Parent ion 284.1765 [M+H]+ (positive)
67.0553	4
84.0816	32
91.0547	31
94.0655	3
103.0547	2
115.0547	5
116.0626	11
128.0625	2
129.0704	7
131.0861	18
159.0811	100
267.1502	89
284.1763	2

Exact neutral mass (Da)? 283.1685
Formula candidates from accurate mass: C17H21N3O (+2.7 ppm), C7H22FN9S (-3.8 ppm), C9H25N5O3S (+5.0 ppm), C12H27FNO3P (-7.2 ppm), C10H18FN9 (+8.1 ppm); 14 CHNOPSFCl formulas within 10 ppm
Q: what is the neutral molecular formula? C17H21N3O
Main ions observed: 267.1502 C17H19N2O+; 131.0861 C10H11+; 129.0704 C10H9+; 116.0626 C9H8+; 115.0547 C9H7+; 91.0547 C7H7+; 84.0816 C5H10N+; 67.0553 C5H7+
Which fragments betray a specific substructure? 91.0547 = benzyl/tropylium
Which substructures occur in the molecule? primary amine; benzene ring
Compound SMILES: NC1(c2noc(-c3ccc4c(c3)CCCC4)n2)CCCC1
Instrument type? Bruker timsTOF Pro 2
Collision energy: stepped 20/40/60 eV
Collision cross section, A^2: 180.0
